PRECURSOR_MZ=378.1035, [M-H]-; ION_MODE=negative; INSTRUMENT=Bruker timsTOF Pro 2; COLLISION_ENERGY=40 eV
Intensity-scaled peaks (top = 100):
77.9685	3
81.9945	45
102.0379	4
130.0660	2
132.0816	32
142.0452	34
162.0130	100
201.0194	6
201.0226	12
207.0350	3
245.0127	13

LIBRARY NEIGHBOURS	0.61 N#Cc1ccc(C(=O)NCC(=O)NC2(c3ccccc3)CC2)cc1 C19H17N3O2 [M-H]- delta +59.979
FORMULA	C19H17N5O2S
FRAGMENTS	162.0130 C7H4N3S-; 132.0816 C9H10N-; 81.9945 C3NO2-
SMILES	O=C(NCC(=O)N1CCCc2ccccc21)c1cnc(-c2ncccn2)s1
